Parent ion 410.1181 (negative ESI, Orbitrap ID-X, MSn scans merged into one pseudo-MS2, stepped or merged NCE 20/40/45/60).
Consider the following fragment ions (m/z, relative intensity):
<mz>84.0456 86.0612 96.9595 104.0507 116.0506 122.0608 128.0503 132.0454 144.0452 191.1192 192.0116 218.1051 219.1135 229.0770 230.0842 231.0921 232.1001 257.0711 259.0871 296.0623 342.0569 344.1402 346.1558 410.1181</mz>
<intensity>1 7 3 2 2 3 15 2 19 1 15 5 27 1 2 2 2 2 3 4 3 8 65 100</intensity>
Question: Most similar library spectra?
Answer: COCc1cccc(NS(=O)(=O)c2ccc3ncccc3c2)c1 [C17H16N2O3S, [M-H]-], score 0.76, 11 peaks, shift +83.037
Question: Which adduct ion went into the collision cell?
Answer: [M-H]-
Question: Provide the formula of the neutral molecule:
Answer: C21H21N3O4S
Question: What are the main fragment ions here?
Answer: 296.0623 C16H12N2O2S-, 219.1135 C12H15N2O2-, 218.1051 C12H14N2O2-, 192.0116 C9H6NO2S-, 144.0452 C9H6NO-, 128.0503 C9H6N-, 86.0612 C4H8NO-
Question: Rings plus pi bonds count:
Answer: 13
Question: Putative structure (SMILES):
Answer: O=C(Cc1ccc(NS(=O)(=O)c2cccc3cccnc23)cc1)N1CCOCC1
